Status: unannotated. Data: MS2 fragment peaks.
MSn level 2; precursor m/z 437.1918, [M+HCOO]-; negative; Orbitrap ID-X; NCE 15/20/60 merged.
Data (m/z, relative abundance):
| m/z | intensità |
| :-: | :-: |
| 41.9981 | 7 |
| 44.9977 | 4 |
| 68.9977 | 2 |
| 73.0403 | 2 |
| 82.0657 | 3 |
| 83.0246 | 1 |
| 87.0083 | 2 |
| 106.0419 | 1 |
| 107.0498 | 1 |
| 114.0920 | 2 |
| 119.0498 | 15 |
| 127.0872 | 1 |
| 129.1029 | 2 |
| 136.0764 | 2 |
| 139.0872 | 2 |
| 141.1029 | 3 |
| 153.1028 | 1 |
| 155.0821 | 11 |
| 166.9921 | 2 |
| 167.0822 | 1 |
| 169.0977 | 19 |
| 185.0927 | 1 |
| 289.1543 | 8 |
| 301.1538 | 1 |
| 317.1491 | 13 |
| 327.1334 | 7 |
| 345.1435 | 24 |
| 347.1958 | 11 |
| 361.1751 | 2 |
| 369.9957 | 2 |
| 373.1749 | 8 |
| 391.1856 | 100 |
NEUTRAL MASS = 392.1947
PRECURSOR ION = C21H29N2O8-
FRAGMENTS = 391.1856 C20H27N2O6-, 345.1435 C18H21N2O5-, 317.1491 C17H21N2O4-, 169.0977 C8H13N2O2-, 119.0498 C8H7O-
NEUTRAL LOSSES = CH2O2 (formic acid from the adduct) to 391.1856
DIAGNOSTIC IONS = 41.9981 = cyanate
FORMULA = C20H28N2O6
RDBE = 8
GROUPS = ester, amide, phenol, benzene ring, epoxide
SMILES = CCOC(=O)C1OC1C(=O)NC(CC(C)C)C(=O)NCCc1ccc(O)cc1
NAME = JPM-OEt
